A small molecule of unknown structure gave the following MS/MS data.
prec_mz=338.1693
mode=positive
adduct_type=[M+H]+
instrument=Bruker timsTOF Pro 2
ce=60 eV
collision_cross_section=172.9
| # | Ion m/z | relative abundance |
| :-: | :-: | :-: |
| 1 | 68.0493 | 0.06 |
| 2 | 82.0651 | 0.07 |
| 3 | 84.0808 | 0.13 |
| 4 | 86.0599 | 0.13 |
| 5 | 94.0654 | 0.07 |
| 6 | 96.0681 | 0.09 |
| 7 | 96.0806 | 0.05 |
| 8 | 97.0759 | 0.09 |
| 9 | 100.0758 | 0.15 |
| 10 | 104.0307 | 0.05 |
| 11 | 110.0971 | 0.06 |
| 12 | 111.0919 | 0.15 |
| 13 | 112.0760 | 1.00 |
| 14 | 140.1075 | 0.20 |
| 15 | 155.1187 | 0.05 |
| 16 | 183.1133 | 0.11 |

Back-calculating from [M+H]+, 338.1693 - 1.0073 yields a neutral mass of 337.1620 Da.
Formula: C14H22F3N3O3, +2.1 ppm, RDBE 4 (one of 37 candidates at 10 ppm).
Peak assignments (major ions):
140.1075 C8H14NO+, loss of C6H9F3N2O2
112.0760 C6H10NO+, loss of C8H13F3N2O2
111.0919 C6H11N2+, loss of C8H12F3NO3
100.0758 C5H10NO+, loss of C9H13F3N2O2; methylene-morpholinium
86.0599 C4H8NO+, loss of C10H15F3N2O2
Identified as COC1(C(F)(F)F)CN(C(=O)NCC2(N3CCOCC3)CC2)C1 (molecular formula C14H22F3N3O3).
